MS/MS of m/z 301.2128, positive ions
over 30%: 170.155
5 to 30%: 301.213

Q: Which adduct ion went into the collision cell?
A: [M+H]+
Q: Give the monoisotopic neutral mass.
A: 300.2049
Q: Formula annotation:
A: C15H28N2O4
Q: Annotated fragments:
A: 170.155 C10H20NO+
Q: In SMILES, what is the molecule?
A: CC1CN(C(C(=O)N(C)CCC(=O)O)C(C)C)CC(C)O1
Q: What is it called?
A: 3-[2-(2,6-dimethylmorpholin-4-yl)-N,3-dimethylbutanamido]propanoic acid
Q: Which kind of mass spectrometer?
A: Bruker timsTOF Pro 2
Q: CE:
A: 20 eV
Q: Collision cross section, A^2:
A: 169.6
